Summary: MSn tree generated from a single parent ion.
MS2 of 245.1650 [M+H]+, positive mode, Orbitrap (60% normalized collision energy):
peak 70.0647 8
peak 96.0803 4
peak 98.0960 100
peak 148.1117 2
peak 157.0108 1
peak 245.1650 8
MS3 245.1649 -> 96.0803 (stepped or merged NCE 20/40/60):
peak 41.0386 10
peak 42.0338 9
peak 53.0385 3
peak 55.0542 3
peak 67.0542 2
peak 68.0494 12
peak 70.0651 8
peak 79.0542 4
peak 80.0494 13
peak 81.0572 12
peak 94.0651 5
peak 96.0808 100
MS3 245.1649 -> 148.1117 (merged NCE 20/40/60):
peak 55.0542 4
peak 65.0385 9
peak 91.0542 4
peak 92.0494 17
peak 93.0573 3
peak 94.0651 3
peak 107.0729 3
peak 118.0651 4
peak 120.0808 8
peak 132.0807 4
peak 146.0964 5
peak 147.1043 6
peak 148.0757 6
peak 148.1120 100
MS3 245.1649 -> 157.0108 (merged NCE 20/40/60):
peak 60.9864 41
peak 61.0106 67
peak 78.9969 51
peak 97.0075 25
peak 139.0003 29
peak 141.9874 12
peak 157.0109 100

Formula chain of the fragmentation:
C15H21N2O+ -(C9H11NO)-> C6H10N+
C15H21N2O+ -(C5H7NO)-> C10H14N+
{"formula": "C15H20N2O", "class": "Alkaloids and derivatives / Lupin alkaloids", "smiles": "c1ccc2n(c1=O)CC1CC2CN2CCCCC12", "reported_from": "Lupinus pusillus, Lupinus latifolius, Lupinus albus, Sophora flavescens and 141 more"}
